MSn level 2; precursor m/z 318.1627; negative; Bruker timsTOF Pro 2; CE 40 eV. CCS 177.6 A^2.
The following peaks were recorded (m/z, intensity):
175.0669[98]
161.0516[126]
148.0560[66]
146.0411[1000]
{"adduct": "[M-H]-", "neutral_mass": "319.1696", "precursor_ion": "C17H21FN3O2-", "fragments": "175.0669 C10H8FN2-, 161.0516 C9H6FN2-, 146.0411 C9H5FN-", "formula": "C17H22FN3O2", "rdbe": "8", "groups": "alcohol; tertiary amine; benzene ring; pyridine; morpholine; aryl fluoride", "name": "1-[(8-fluoroquinolin-4-yl)amino]-2-methyl-3-(morpholin-4-yl)propan-2-ol", "smiles": "CC(O)(CNc1ccnc2c(F)cccc12)CN1CCOCC1"}
